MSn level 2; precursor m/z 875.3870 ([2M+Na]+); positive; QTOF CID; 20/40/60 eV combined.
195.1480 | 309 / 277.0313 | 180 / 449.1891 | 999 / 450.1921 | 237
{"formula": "C19H25F3N6O2"}
